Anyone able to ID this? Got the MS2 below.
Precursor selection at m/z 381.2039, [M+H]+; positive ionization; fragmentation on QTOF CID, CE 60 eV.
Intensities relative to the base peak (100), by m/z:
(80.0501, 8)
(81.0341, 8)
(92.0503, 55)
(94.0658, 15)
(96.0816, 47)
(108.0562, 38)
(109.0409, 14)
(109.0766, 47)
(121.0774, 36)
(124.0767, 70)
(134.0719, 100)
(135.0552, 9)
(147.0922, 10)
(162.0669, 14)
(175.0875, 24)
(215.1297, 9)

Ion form [M+H]+; neutral M computed as 381.2039 - 1.0073 = 380.1966.
10 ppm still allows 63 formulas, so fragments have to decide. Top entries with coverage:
C11H26FN10O2P +1.2 ppm, 92%
C20H24N6O2 +1.4 ppm, 100%
C17H25FN6O3 -1.6 ppm, 100%
C18H29N4O3P -2.9 ppm, 100%
C19H29ClN4O2 -3.4 ppm, 100%
Result: C20H24N6O2 (+1.4 ppm, RDBE 12). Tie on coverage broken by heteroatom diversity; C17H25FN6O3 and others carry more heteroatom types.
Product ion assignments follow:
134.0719 C7H8N3+, loss of C13H17N3O2
124.0767 C7H10NO+, loss of C13H15N5O
109.0766 C6H9N2+, loss of C14H16N4O2
96.0816 C6H10N+, loss of C14H15N5O2
92.0503 C6H6N+, loss of C14H19N5O2
Result: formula C20H24N6O2, SMILES Cc1cccnc1NC(=O)C1CCCN(Cc2cc(-c3cnn(C)c3)no2)C1
